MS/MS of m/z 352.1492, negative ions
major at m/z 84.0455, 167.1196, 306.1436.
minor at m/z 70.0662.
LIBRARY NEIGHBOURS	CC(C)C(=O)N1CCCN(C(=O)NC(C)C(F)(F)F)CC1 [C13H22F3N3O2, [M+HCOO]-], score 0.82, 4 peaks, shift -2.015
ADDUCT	[M+HCOO]-
FORMULA	C13H20F3N3O2
FRAGMENTS	306.1436 C13H19F3N3O2-, 84.0455 C4H6NO-
SMILES	O=C(NCCC(F)(F)F)N1CCCN(C(=O)C2CC2)CC1
INSTRUMENT	Bruker timsTOF Pro 2
COLLISION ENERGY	20/40/60 eV combined
CCS	176.8
